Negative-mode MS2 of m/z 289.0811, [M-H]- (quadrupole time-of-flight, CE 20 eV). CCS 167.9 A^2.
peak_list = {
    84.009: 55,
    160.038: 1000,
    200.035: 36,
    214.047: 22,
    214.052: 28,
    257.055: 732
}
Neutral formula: C12H13F3N2O3. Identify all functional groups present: ester; amide; methoxy; aniline nitrogen; benzene ring; trifluoromethyl. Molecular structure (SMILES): COC(=O)CNC(=O)CNc1cccc(C(F)(F)F)c1.
